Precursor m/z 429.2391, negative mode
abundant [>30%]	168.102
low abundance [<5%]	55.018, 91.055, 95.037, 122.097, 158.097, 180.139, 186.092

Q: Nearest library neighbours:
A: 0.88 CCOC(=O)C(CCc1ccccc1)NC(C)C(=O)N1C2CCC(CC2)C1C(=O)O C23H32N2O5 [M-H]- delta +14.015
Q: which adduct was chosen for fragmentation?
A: [M-H]-
Q: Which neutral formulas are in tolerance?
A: C24H34N2O5 (-0.9 ppm), C24H40ClFOS (-2.0 ppm), C19H34F4N2O4 (+2.1 ppm), C14H36Cl2N10O (+3.1 ppm); 43 CHNOPSFCl formulas within 5 ppm
Q: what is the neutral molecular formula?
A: C24H34N2O5
Q: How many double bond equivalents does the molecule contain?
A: 9
Q: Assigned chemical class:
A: Organic acids and derivatives > Carboxylic acids and derivatives > Amino acids, peptides, and analogues
Q: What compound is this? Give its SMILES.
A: C(C)(NC(CCc1ccccc1)C(=O)OCC)C(=O)N1C(C(=O)O)CC2CCCCC21
Q: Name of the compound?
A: trandolapril
Q: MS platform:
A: Orbitrap ID-X
Q: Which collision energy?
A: NCE 60%
